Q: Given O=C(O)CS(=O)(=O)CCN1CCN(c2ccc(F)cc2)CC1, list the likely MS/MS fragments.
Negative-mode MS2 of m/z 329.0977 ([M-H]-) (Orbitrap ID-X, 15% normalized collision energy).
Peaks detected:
n          ProductMz  Abund [%]  ion
1          63.9619    4          O2S-
2          78.9854    100        CH3O2S-
3          105.0011   39         C3H5O2S-
4          179.0983   92         C10H12FN2-
5          285.1071   75         C13H18FN2O2S-
